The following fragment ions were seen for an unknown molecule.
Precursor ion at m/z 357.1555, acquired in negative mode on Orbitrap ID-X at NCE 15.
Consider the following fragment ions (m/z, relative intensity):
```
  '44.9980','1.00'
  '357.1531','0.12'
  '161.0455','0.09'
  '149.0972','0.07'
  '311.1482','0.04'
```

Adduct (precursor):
[M+HCOO]-
Which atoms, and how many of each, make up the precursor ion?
C17H25O8-
Which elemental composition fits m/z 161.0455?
C6H9O5-
Assigned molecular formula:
C16H24O6
Which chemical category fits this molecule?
Lipids and lipid-like molecules > Prenol lipids > Terpene glycosides
NPClassifier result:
Terpenoids / Monoterpenoids
Q: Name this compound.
Thymol beta-D-glucopyranoside
Structure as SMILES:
Cc1ccc(C(C)C)c(OC2OC(CO)C(O)C(O)C2O)c1
From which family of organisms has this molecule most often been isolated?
Asteraceae
